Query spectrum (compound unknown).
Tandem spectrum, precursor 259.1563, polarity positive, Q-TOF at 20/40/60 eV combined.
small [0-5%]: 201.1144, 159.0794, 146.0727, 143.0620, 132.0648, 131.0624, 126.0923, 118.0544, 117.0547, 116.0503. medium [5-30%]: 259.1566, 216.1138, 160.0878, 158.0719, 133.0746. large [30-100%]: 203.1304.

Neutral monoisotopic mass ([M+H]+): 259.1563 - 1.0073 = 258.1490 Da
Against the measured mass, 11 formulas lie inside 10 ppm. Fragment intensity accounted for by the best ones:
C12H23N2O2P -2.7 ppm, 69%
C14H18N4O +3.7 ppm, 92%
C7H15FN10 +9.7 ppm, 92%
Fragment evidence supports C14H18N4O and C7H15FN10 equally; accepted formula C14H18N4O at +3.7 ppm with RDBE 8.
Fragment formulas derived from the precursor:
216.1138 C12H14N3O+, loss of C2H5N
203.1304 C11H15N4+, loss of C3H4O
160.0878 C9H10N3+, loss of C5H9NO
158.0719 C9H8N3+, loss of C5H11NO
131.0624 C8H7N2+, loss of C6H12N2O
126.0923 C7H12NO+, loss of C7H7N3
118.0544 C7H6N2+, loss of C7H13N2O
Structural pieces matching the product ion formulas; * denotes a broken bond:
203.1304 *N1CCN(c2cccc3[nH]ncc23)CC1
126.0923 *CCN(CC*)C(=O)CC
118.0544 *c1cccc2[nH]ncc12
Match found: C14H18N4O / CCC(=O)N1CCN(c2cccc3[nH]ncc23)CC1
